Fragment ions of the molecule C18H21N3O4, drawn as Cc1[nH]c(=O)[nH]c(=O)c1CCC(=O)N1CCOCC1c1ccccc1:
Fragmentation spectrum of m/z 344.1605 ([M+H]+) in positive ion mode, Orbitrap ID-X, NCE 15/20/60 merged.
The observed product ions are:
mass_to_charge = 42.0338 | abundance = 3 | label = C2H4N+
mass_to_charge = 44.0494 | abundance = 11 | label = C2H6N+
mass_to_charge = 55.0176 | abundance = 8 | label = C3H3O+
mass_to_charge = 69.0332 | abundance = 2 | label = C4H5O+
mass_to_charge = 86.0598 | abundance = 6 | label = C4H8NO+
mass_to_charge = 96.0441 | abundance = 46 | label = C5H6NO+
mass_to_charge = 98.0598 | abundance = 5 | label = C5H8NO+
mass_to_charge = 110.0598 | abundance = 7 | label = C6H8NO+
mass_to_charge = 139.0501 | abundance = 77 | label = C6H7N2O2+
mass_to_charge = 153.0658 | abundance = 17 | label = C7H9N2O2+
mass_to_charge = 164.1070 | abundance = 80 | label = C10H14NO+
mass_to_charge = 181.0608 | abundance = 100 | label = C8H9N2O3+
mass_to_charge = 224.1031 | abundance = 23 | label = C10H14N3O3+
mass_to_charge = 344.1602 | abundance = 10 | label = C18H22N3O4+
